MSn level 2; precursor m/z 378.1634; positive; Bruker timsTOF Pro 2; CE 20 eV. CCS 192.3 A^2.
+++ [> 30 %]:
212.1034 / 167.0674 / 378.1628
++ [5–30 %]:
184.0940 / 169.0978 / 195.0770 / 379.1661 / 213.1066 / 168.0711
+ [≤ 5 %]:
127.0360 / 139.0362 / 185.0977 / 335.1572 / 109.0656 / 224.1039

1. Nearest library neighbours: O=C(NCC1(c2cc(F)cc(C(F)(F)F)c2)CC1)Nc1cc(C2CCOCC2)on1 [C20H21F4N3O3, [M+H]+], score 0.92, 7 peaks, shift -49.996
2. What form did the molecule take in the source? [M+H]+
3. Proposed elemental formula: C19H21F2N3O3
4. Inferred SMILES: O=C(NCC1(c2ccc(F)cc2F)CC1)Nc1cc(C2CCOCC2)on1
